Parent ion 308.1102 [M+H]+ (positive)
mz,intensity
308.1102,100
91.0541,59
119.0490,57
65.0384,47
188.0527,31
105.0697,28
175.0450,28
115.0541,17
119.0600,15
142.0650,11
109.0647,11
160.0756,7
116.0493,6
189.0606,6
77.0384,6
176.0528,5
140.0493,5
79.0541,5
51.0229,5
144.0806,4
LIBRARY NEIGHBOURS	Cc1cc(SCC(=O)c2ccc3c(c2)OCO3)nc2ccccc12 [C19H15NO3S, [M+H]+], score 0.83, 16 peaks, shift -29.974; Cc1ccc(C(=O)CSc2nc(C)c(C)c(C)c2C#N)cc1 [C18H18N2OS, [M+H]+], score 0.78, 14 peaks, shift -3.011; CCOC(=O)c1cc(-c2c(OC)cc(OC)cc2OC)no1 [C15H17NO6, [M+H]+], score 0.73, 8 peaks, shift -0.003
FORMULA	C19H17NOS
PRECURSOR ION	C19H18NOS+
GROUPS	ketone, thioether, benzene ring, pyridine
SMILES	Cc1ccc(C(=O)CSc2cc(C)c3ccccc3n2)cc1
INSTRUMENT	Orbitrap ID-X, MSn scans merged into one pseudo-MS2
COLLISION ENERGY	stepped or merged NCE 20/40/45/60
